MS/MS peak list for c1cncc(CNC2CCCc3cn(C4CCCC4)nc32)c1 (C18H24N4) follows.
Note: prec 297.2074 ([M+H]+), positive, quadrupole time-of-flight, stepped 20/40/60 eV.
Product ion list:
Big peaks [30-100%]	121.077 [C7H9N2+] 189.140 [C12H17N2+]
Mid-size peaks [5-30%]	94.066 [C6H8N+]
Small peaks [0-5%]	77.039 [C6H5+]
